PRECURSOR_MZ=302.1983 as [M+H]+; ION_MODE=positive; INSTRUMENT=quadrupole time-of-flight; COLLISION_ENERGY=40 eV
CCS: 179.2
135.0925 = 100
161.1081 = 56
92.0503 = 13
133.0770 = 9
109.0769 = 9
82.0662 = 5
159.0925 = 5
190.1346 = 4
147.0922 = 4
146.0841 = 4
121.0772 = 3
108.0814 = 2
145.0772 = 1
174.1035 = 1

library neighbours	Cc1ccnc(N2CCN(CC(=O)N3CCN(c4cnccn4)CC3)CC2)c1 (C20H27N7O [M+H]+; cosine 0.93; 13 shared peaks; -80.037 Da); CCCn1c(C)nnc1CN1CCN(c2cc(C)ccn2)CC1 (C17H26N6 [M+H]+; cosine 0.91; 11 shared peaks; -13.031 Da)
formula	C16H23N5O
smiles	CCCc1nc(CN2CCN(c3cc(C)ccn3)CC2)no1
